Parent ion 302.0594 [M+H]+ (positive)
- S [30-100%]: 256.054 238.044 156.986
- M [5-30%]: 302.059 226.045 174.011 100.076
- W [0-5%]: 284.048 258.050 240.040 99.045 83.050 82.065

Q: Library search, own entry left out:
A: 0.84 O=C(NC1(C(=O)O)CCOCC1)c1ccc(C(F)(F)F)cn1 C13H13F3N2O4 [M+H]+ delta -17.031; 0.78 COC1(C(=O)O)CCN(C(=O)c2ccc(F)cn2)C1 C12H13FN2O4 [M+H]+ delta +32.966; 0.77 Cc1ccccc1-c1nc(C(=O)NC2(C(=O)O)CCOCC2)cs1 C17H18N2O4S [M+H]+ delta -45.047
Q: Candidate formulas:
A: C13H13ClFNO4 (+1.4 ppm), C8H13F2N3O5S (-7.6 ppm), C11H13Cl2N5O (+8.0 ppm); 54 CHNOPSFCl formulas within 10 ppm
Q: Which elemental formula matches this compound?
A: C13H13ClFNO4
Q: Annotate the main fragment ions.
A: 256.054 C12H12ClFNO2+; 238.044 C12H10ClFNO+; 226.045 C11H10ClFNO+; 156.986 C7H3ClFO+; 100.076 C5H10NO+
Q: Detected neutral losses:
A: CH2O2 (formic acid (or H2O + CO)) to 256.054
Q: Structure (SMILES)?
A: O=C(NC1(C(=O)O)CCOCC1)c1cc(Cl)ccc1F
Q: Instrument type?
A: Bruker timsTOF Pro 2
Q: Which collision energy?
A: 20 eV
Q: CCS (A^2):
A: 161.9
